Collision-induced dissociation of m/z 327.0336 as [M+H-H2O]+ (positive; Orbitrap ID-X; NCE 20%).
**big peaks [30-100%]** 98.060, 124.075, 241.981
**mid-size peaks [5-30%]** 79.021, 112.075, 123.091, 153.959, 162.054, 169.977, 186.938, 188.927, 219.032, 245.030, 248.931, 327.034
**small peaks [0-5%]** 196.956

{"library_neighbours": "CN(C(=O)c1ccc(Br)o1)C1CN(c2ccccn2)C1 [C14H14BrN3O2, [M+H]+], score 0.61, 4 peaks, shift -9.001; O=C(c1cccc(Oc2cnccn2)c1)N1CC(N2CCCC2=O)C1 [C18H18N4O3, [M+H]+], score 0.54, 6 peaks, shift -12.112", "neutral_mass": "344.0372", "formula": "C13H17BrN2O4", "smiles": "Cc1cc(C(=O)NCC(O)CN2CCCC2=O)oc1Br"}
